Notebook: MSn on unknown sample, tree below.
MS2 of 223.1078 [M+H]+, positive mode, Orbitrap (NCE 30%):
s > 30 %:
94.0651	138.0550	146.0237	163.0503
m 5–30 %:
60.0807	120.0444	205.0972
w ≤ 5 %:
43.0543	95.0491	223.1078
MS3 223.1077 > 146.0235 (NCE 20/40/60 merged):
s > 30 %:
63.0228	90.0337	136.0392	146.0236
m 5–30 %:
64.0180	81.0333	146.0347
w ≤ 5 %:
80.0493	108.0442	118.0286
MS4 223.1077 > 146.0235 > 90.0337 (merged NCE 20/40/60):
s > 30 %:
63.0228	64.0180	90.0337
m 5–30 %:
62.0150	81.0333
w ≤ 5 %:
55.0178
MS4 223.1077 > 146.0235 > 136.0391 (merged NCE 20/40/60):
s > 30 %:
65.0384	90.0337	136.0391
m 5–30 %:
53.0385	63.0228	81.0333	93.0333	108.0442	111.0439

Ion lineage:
C11H15N2O3+ -(C3H11NO)-> C8H4NO2+ -(C2O2)-> C6H4N+
- Best-fit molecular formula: C11H14N2O3
- What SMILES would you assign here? CC(C)NC(=O)Nc1cccc(C(=O)O)c1
